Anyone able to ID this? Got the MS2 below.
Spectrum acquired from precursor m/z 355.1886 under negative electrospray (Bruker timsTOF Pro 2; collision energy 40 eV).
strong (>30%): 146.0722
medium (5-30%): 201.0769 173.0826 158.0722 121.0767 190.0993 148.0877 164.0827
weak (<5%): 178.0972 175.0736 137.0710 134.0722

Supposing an [M-H]- ion, M works out to 355.1886 + 1.0073 = 356.1959 Da.
44 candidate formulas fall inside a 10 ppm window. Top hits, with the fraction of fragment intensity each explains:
C18H24N6O2 -0.6 ppm, 100%
C17H28N2O6 +3.2 ppm, 100%
C16H23F3N6 +6.3 ppm, 100%
Coverage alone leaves C18H24N6O2 and C17H28N2O6 tied. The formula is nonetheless C18H24N6O2 (-0.6 ppm, RDBE 10).
Sub-formulas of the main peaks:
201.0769 C10H9N4O-, loss of C8H14N2O
190.0993 C10H12N3O-, loss of C8H11N3O
173.0826 C9H9N4-, loss of C9H14N2O2
158.0722 C9H8N3-, loss of C9H15N3O2
148.0877 C8H10N3-, loss of C10H13N3O2
146.0722 C8H8N3-, loss of C10H15N3O2
121.0767 C7H9N2-, loss of C11H14N4O2
Each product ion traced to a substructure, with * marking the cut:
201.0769 *C(=O)N1CC(*)CC1c1nc(C2CC2)n[nH]1
173.0826 *C1CC(c2nc(C3CC3)n[nH]2)N(*)C1
121.0767 *c1cc(C)nnc1CC
The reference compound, CCc1nnc(C)cc1C(=O)N1CC(OC)CC1c1nc(C2CC2)n[nH]1, has the formula C18H24N6O2.
